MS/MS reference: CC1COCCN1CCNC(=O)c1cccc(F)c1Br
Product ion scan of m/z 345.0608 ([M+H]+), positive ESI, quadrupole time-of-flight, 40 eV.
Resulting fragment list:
dominant [above 30% of base peak]: m/z 200.935 / 243.978
intermediate [5-30%]: m/z 128.108
minor [below 5%]: m/z 102.092 / 172.940
